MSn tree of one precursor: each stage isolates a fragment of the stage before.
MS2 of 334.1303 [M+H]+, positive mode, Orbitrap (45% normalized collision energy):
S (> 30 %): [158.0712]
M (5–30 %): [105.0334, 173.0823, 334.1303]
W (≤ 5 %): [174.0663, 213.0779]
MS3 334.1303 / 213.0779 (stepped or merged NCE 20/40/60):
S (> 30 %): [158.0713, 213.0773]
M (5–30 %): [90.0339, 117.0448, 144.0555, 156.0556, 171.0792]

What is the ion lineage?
C18H16N5O2+, minus C7H7NO gives C11H9N4O+
{"formula": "C18H15N5O2", "smiles": "c1cccc(C(=O)NCc2nc(-c3ccc4c(c3)ncn4C)no2)c1", "name": "N-{[3-(1-METHYL-1H-1,3-BENZODIAZOL-5-YL)-1,2,4-OXADIAZOL-5-YL]METHYL}BENZAMIDE"}
